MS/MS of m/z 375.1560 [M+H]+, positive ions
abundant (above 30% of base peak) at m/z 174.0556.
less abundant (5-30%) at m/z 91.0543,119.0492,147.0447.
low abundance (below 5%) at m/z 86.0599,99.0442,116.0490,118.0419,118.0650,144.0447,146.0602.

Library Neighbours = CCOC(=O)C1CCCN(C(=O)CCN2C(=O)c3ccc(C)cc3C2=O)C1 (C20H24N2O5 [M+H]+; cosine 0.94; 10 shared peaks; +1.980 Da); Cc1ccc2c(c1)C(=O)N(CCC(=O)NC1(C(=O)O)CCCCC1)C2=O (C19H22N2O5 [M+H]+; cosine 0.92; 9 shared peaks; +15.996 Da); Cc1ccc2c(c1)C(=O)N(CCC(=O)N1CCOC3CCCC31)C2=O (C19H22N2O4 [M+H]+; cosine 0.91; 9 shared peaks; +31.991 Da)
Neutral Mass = 374.1478
Candidate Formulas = C19H22N2O6 (+2.5 ppm), C17H19FN6O3 (-4.1 ppm), C21H27O2PS (+4.8 ppm), C14H31ClN2O3S2 (+6.0 ppm), C15H24FN4O4P (-8.5 ppm); 99 CHNOPSFCl formulas within 10 ppm
Formula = C19H22N2O6
Fragments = 174.0556 C10H8NO2+, 147.0447 C9H7O2+, 119.0492 C8H7O+, 99.0442 C5H7O2+, 91.0543 C7H7+
Smiles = COC(=O)CC1CN(C(=O)CCN2C(=O)c3ccc(C)cc3C2=O)CCO1
Name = methyl 2-{4-[3-(5-methyl-1,3-dioxo-2,3-dihydro-1H-isoindol-2-yl)propanoyl]morpholin-2-yl}acetate
Instrument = Bruker timsTOF Pro 2
Collision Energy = 60 eV
Ccs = 190.6
